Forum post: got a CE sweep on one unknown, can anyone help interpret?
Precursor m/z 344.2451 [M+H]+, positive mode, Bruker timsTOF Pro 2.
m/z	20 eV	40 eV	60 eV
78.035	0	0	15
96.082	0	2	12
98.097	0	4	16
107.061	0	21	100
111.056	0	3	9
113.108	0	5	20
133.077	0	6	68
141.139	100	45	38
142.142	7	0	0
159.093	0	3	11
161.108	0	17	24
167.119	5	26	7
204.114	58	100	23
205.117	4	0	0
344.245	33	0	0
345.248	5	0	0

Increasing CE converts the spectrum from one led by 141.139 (C8H17N2+) to one led by 107.061 (C6H7N2+).
1. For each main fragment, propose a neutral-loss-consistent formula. 204.114 C11H14N3O+; 167.119 C9H15N2O+; 161.108 C10H13N2+; 159.093 C10H11N2+; 141.139 C8H17N2+; 133.077 C8H9N2+; 113.108 C6H13N2+; 107.061 C6H7N2+
2. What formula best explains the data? C19H29N5O
3. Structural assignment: CN1C2CCC1CN(C(=O)NC1CCN(c3ccccn3)CC1)CC2
4. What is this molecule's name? 9-methyl-N-[1-(pyridin-2-yl)piperidin-4-yl]-3,9-diazabicyclo[4.2.1]nonane-3-carboxamide
